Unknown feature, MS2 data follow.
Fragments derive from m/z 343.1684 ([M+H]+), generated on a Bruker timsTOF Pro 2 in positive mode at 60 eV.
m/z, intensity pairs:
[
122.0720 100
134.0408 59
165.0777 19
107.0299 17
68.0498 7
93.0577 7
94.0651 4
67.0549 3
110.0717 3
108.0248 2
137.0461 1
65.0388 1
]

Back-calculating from [M+H]+, 343.1684 - 1.0073 yields a neutral mass of 342.1611 Da.
Elemental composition C17H19FN6O (+2.0 ppm, RDBE 11), picked from 55 formulas within 10 ppm.
Assigned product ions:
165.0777 C7H9N4O+, loss of C10H11FN2
134.0408 C8H5FN+, loss of C9H15N5O
107.0299 C7H4F+, loss of C10H16N6O
68.0498 C4H6N+, loss of C13H14FN5O
Annotation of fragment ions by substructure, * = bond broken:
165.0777 *C(=O)NCc1nnc2n1CCC2
134.0408 *Cc1ccc(C#N)cc1F
107.0299 *Cc1ccc(*)cc1F
Answer: 1-[(4-cyano-2-fluorophenyl)methyl]-1-ethyl-3-({5H,6H,7H-pyrrolo[2,1-c][1,2,4]triazol-3-yl}methyl)urea; C17H19FN6O; N(Cc1nnc2n1CCC2)C(=O)N(CC)Cc1ccc(C#N)cc1F
